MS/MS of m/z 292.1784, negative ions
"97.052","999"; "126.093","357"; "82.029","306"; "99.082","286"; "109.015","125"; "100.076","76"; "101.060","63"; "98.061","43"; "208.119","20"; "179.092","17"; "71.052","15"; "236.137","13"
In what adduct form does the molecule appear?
[M-H]-
Which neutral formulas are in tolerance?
C14H23N5O2 (+1.7 ppm), C14H31NOS2 (+3.3 ppm), C13H28ClN3O2 (-4.5 ppm), C9H24ClN9 (+4.6 ppm); 8 CHNOPSFCl formulas within 10 ppm
Assigned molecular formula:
C14H23N5O2
Best-matching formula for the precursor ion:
C14H22N5O2-
Groups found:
amide, piperidine
Proposed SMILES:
CCC(C)C(=O)N1CCCC(C(=O)Nc2ncnn2C)C1
Known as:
N-(1-methyl-1H-1,2,4-triazol-5-yl)-1-(2-methylbutanoyl)piperidine-3-carboxamide
Instrument:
Bruker timsTOF Pro 2
Collision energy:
60 eV
Collision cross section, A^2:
173.4
